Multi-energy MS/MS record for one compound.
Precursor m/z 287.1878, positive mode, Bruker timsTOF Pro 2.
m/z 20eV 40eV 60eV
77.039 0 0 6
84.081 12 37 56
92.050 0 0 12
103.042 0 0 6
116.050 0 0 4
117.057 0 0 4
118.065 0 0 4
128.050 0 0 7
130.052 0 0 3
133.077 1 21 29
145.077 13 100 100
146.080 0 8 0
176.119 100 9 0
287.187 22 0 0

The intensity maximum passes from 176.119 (C10H14N3+) at low energy to 145.077 (C9H9N2+) at high energy.
ADDUCT: [M+H]+
FRAGMENTS: 176.119 C10H14N3+, 145.077 C9H9N2+, 133.077 C8H9N2+, 92.050 C6H6N+, 84.081 C5H10N+
FORMULA: C16H22N4O
SMILES: CN(Cc1nc2ccccc2n1C)C(=O)C1CCCCN1
